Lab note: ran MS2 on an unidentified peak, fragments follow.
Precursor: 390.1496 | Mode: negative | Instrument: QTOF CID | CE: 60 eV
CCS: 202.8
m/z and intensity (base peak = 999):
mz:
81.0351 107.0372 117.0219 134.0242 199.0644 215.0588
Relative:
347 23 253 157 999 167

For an [M-H]- ion, the uncharged species has mass 390.1496 + 1.0073 = 391.1569 Da.
Of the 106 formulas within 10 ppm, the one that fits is C19H25N3O4S (+0.8 ppm, RDBE 9).
Assigned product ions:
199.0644 C12H9NO2-, loss of C7H15N2O2S
117.0219 C7H3NO-, loss of C12H21N2O3S
81.0351 C5H5O-, loss of C14H19N3O3S
Verdict: Cc1ccc(C(=O)Nc2ccc(S(=O)(=O)N(C)C3CCN(C)CC3)cc2)o1 (formula C19H25N3O4S).
